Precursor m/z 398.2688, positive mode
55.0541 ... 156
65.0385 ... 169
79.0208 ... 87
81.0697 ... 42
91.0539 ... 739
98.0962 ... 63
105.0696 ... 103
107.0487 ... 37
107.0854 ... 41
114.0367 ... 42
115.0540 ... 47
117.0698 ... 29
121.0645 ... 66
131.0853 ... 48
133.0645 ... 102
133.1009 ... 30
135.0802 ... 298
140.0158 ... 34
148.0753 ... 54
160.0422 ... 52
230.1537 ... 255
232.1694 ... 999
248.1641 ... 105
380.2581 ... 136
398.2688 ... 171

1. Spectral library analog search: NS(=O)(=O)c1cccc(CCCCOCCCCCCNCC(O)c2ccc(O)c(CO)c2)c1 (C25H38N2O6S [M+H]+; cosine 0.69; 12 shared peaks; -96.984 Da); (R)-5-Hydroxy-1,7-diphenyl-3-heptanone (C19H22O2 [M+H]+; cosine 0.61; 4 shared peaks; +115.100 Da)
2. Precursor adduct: [M+H-H2O]+
3. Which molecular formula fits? C25H37NO4
4. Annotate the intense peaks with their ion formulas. 232.1694 C15H22NO+, 230.1537 C15H20NO+, 135.0802 C9H11O+, 91.0539 C7H7+, 65.0385 C5H5+
5. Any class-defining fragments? 91.0539 = benzyl/tropylium
6. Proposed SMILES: OCc1cc(C(O)CNCCCCCCOCCCCc2ccccc2)ccc1O
7. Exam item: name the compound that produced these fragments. salmeterol
8. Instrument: Orbitrap ID-X, MSn scans merged into one pseudo-MS2
9. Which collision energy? NCE 20/30/40/60 merged
